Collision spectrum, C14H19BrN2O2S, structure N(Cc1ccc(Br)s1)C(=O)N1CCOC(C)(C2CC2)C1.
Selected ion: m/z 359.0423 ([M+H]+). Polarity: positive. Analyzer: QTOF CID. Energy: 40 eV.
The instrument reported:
LOW | 97.0891 168.1028
MID | 96.0034 142.1242
HIGH | 174.9223
